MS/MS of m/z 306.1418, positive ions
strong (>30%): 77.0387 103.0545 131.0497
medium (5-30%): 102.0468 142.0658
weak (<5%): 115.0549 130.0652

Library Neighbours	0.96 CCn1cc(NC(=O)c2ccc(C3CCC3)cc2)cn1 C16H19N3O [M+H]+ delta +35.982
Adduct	[M+H]+
Candidate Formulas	C16H17F2N3O (+1.8 ppm), C15H22ClF2NO (-4.2 ppm), C10H19F4N3O3 (-5.7 ppm), C11H20FN5O2S (+7.7 ppm); 26 CHNOPSFCl formulas within 10 ppm
Formula	C16H17F2N3O
Fragments	131.0497 C9H7O+; 103.0545 C8H7+; 77.0387 C6H5+
Groups	amide; benzene ring; pyrazole
Smiles	O=C(Nc1cnn(CC(F)F)c1)c1ccc(C2CCC2)cc1
Instrument	Bruker timsTOF Pro 2
Collision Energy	60 eV
Ccs	180.8
